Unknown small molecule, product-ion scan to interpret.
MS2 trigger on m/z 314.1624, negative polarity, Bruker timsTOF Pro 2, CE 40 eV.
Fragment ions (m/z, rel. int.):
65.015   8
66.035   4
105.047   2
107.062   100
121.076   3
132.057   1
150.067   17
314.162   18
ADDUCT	[M-H]-
NEUTRAL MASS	315.1695
PRECURSOR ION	C16H20N5O2-
FRAGMENTS	150.067 C7H8N3O-; 121.076 C7H9N2-; 107.062 C6H7N2-; 66.035 C4H4N-; 65.015 C3HN2-
FORMULA	C16H21N5O2
RDBE	9
GROUPS	amide, pyrazole
SMILES	O=C(NCC1CCOC1c1ccnn1C)c1cc(C2CC2)[nH]n1
